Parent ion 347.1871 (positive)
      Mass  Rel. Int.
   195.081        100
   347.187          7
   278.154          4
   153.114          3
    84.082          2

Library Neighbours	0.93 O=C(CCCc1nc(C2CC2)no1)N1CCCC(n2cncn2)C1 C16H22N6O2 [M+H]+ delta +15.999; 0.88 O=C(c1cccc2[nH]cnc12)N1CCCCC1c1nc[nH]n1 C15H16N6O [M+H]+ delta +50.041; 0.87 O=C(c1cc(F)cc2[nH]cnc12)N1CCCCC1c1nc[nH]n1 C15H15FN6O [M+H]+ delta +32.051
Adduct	[M+H]+
Formula	C21H22N4O
Fragments	278.154 C19H20NO+, 195.081 C14H11O+
Diagnostic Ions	84.082 = tetrahydropyridinium (piperidine type)
Name	1-(2-benzylbenzoyl)-4-(1H-1,2,3-triazol-1-yl)piperidine
Smiles	O=C(c1ccccc1Cc1ccccc1)N1CCC(n2ccnn2)CC1
Instrument	Bruker timsTOF Pro 2
Collision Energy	20 eV
Ccs	179.5
